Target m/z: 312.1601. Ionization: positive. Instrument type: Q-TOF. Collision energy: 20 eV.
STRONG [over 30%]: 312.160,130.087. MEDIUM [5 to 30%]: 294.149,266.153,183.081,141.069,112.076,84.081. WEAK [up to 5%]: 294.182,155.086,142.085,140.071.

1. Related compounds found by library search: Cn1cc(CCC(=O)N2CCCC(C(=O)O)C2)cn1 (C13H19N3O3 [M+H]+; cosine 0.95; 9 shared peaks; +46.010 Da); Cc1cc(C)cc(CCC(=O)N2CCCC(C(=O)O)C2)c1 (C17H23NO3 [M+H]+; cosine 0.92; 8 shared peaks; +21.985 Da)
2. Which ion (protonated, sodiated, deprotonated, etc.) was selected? [M+H]+
3. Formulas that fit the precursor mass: C11H23ClFN5O2 (+1.3 ppm), C10H23FN5O3P (+1.8 ppm), C19H21NO3 (+2.2 ppm), C13H23F2NO5 (-5.2 ppm), C14H19F2N5O (-9.5 ppm); 28 CHNOPSFCl formulas within 10 ppm
4. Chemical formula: C19H21NO3
5. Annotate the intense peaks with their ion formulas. 294.149 C19H20NO2+, 266.153 C18H20NO+, 141.069 C11H9+, 130.087 C6H12NO2+, 112.076 C6H10NO+
6. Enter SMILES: O=C(O)C1CCCN(C(=O)CCc2ccc3ccccc3c2)C1
7. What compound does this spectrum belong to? 1-[3-(naphthalen-2-yl)propanoyl]piperidine-3-carboxylic acid
